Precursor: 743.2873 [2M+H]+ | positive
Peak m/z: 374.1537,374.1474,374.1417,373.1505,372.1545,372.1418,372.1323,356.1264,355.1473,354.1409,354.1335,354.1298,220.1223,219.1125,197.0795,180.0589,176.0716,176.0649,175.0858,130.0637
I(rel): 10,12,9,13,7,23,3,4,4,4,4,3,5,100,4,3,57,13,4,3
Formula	C20H22ClN3O2
Fragments	219.1125 C12H15N2O2+; 176.0716 C10H10NO2+; 175.0858 C10H11N2O+; 130.0637 C9H8N+
Rdbe	11
Smiles	O=C(c1cc2c([nH]c1=O)CCCC2)N1CCNCC1c1cccc(Cl)c1
Name	3-[2-(3-chlorophenyl)piperazine-1-carbonyl]-1,2,5,6,7,8-hexahydroquinolin-2-one
Instrument	Bruker timsTOF Pro 2
Collision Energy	60 eV
Ccs	277.6
